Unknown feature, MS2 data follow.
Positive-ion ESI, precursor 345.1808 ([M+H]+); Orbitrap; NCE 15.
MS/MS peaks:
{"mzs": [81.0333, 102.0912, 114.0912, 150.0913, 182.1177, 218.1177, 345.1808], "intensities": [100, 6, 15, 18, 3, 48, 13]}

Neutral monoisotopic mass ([M+H]+): 345.1808 - 1.0073 = 344.1735 Da
With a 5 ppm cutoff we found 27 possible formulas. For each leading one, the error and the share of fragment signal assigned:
C19H24N2O4 -0.2 ppm, 100%
C12H24N8O2S -2.2 ppm, 100%
C14H25ClN6O2 +2.2 ppm, 75%
C13H25N6O3P +2.8 ppm, 100%
C12H21FN8O3 +4.2 ppm, 100%
Rather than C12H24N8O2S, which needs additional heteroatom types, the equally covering C19H24N2O4 is selected (-0.2 ppm, RDBE 9).
Key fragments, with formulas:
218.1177 C13H16NO2+, loss of C6H9NO2
150.0913 C9H12NO+, loss of C10H13NO3
114.0912 C6H12NO+, loss of C13H13NO3
102.0912 C5H12NO+, loss of C14H13NO3
81.0333 C5H5O+, loss of C14H20N2O3
Which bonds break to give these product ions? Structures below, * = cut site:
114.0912 *CN(*)C1CCOCC1
102.0912 *N(*)C1CCOCC1
81.0333 *Cc1ccco1
Verdict: CCOc1ccccc1NC(=O)N(Cc1ccco1)C1CCOCC1 (formula C19H24N2O4).
